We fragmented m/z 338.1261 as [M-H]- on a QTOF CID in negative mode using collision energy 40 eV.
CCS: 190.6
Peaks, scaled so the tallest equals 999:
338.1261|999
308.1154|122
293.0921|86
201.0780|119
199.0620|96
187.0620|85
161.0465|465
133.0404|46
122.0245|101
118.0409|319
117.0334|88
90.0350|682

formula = C17H17N5O3
groups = amide; methoxy; benzene ring; pyridine
smiles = COc1ccc(C2OCCC2NC(=O)c2ccc3[nH]nnc3c2)cn1
